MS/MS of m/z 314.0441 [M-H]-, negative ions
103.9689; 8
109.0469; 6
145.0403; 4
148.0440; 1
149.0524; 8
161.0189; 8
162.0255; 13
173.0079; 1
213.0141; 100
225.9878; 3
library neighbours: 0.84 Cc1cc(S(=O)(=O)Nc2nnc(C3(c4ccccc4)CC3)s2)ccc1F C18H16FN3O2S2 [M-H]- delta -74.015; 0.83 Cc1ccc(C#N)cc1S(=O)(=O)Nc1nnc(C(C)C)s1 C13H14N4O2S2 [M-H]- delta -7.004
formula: C12H14FN3O2S2
fragments: 109.0469 C7H6F-
smiles: c1(C)ccc(S(=O)(=O)Nc2nnc(C(C)C)s2)c(F)c1
instrument: Bruker timsTOF Pro 2
collision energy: 40 eV
ccs: 171.4
